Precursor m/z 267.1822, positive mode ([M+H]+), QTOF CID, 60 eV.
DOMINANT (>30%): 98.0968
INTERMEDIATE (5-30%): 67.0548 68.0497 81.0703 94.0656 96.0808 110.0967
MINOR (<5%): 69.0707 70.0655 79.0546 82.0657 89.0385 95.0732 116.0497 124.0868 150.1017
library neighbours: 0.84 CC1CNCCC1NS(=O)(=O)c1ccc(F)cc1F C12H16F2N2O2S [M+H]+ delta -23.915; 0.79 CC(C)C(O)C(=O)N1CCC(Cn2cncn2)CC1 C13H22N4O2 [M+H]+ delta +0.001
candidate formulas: C10H23FN4O3 (-1.9 ppm), C13H22N4O2 (+2.4 ppm), C12H27ClN2O2 (-4.4 ppm), C8H23ClN8 (+5.6 ppm); 6 CHNOPSFCl formulas within 10 ppm
formula: C13H22N4O2
fragments: 110.0967 C7H12N+; 98.0968 C6H12N+; 81.0703 C6H9+
smiles: CCCc1nc(CN(C)C2(C(N)=O)CCCC2)no1
